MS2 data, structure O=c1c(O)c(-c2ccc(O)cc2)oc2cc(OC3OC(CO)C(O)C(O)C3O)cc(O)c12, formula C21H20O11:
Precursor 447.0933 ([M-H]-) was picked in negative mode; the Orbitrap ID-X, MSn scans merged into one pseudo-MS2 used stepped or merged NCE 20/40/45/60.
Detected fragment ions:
strong (above 30% of base peak)	63.0239, 107.0139, 151.0036, 257.0452, 284.0322, 285.0400
medium (5-30%)	41.0031, 65.0032, 83.0138, 95.0139, 164.0114, 447.0928
